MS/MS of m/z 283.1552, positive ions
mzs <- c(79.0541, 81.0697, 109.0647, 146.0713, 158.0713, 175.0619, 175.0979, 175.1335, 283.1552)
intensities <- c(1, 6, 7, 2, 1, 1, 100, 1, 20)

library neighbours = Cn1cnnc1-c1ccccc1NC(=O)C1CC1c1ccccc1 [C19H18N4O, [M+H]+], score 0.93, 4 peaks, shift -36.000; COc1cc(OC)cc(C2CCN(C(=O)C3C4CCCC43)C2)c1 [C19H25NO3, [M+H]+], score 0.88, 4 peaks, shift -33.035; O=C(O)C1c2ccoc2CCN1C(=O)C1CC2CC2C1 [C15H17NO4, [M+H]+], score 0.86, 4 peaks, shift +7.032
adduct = [M+H]+
candidate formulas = C16H18N4O (-0.5 ppm), C8H22N6O3S (+1.8 ppm), C13H19FN4O2 (-4.5 ppm), C9H15FN10 (+5.0 ppm); 10 CHNOPSFCl formulas within 5 ppm
formula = C16H18N4O
fragments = 175.0979 C9H11N4+; 109.0647 C7H9O+; 81.0697 C6H9+
smiles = O=C(NCc1nncn1-c1ccccc1)C1CC12CCC2
instrument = Orbitrap ID-X
collision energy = NCE 20%
